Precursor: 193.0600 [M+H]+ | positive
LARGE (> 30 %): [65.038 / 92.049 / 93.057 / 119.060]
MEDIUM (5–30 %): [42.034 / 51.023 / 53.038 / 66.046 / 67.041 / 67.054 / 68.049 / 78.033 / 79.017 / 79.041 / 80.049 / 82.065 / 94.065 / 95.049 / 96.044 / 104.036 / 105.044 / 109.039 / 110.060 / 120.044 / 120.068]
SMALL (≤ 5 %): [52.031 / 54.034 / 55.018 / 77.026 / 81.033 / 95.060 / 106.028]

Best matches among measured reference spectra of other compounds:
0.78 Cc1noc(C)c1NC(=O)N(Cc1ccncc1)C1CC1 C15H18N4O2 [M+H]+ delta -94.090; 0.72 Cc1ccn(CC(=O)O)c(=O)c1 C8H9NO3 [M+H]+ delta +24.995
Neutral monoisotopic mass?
192.0535
Which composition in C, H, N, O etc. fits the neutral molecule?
C9H8N2O3
Determine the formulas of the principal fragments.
120.068 C7H8N2+; 119.060 C7H7N2+; 105.044 C6H5N2+; 104.036 C6H4N2+; 79.017 C5H3O+; 53.038 C4H5+; 52.031 C4H4+; 51.023 C4H3+
Putative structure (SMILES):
Cn1cc(-c2ccc(C(=O)O)o2)cn1
Instrument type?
Orbitrap ID-X
Collision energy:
NCE 60
